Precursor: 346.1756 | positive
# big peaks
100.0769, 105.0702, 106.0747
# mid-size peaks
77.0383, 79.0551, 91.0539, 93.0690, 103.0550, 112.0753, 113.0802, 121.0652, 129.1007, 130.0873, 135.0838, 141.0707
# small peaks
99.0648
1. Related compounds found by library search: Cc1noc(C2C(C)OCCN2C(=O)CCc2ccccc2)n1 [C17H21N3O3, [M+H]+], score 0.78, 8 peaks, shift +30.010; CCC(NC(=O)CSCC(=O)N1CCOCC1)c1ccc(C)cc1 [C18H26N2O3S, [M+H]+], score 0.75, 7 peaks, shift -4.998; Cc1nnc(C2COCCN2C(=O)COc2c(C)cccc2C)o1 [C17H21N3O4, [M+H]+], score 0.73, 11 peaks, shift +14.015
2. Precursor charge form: [M+H]+
3. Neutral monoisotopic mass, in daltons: 345.1689
4. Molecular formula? C18H23N3O4
5. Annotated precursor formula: C18H24N3O4+
6. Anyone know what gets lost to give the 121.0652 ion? C10H15N3O3
7. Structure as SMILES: COc1ccccc1CCC(=O)N1CCOC(C)C1c1nc(C)no1
8. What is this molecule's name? 3-(2-methoxyphenyl)-1-[(2R,3S)-2-methyl-3-(3-methyl-1,2,4-oxadiazol-5-yl)morpholin-4-yl]propan-1-one
9. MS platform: Bruker timsTOF Pro 2
10. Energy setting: 40 eV
11. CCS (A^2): 187.4
